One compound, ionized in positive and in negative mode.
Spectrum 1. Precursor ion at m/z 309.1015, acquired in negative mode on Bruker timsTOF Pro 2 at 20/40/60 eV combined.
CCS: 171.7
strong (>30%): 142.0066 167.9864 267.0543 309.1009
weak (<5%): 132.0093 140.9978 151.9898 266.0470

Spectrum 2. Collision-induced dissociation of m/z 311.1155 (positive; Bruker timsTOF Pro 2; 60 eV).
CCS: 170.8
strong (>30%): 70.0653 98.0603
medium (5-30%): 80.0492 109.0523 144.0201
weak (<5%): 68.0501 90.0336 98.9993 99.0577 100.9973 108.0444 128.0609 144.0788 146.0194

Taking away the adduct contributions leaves 310.1088 from 309.1015 as [M-H]-; 310.1082 from 311.1155 as [M+H]+.
FORMULA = C15H19ClN2O3
FRAGMENTS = from the [M-H]- precursor, 267.0543 C12H12ClN2O3-; 167.9864 C7H3ClNO2-; 151.9898 C7H3ClNO-; 142.0066 C6H5ClNO-
SMILES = CC(C)Oc1c(Cl)cccc1NC(=O)C1CCCC(=O)N1
NAME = (2R)-N-[3-chloro-2-(propan-2-yloxy)phenyl]-6-oxopiperidine-2-carboxamide
